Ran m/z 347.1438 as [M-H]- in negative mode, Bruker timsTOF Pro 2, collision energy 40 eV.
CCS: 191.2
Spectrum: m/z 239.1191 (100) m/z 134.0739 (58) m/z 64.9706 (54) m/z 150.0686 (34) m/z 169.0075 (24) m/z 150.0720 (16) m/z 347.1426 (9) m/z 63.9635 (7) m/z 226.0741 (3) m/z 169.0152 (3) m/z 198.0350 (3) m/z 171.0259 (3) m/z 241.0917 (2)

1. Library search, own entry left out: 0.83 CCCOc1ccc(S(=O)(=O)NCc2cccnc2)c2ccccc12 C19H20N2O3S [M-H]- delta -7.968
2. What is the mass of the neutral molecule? 348.1508
3. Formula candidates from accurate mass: C10H26ClFN6O2S (+0.1 ppm), C18H24N2O3S (+0.9 ppm), C14H28F3O2PS (+3.2 ppm), C11H27ClFN4O3P (+5.0 ppm), C15H23ClF2N4O (-5.1 ppm); 66 CHNOPSFCl formulas within 10 ppm
4. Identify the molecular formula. C18H24N2O3S
5. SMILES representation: CCCOc1ccc(S(=O)(=O)NCc2cccnc2)cc1C(C)C
